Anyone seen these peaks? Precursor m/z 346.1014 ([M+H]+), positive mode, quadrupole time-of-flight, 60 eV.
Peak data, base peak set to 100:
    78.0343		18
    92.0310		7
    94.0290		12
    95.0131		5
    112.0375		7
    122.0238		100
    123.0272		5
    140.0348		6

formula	C14H14F3N3O4
smiles	CN(C(=O)c1ccc(C(=O)O)cn1)C1CCN(CC(F)(F)F)C1=O
